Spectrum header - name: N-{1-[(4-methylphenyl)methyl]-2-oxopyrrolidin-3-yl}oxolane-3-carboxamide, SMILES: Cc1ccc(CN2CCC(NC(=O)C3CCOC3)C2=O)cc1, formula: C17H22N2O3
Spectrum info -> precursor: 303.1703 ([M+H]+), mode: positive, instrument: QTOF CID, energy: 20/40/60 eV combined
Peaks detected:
77.0397 (6, C6H5+), 79.0555 (6, C6H7+), 103.0550 (6, C8H7+), 105.0709 (100, C8H9+), 188.1078 (5, C12H14NO+), 205.1341 (43, C12H17N2O+), 285.1602 (27, C17H21N2O2+), 303.1709 (27, C17H23N2O3+)
Collision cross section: 174.6
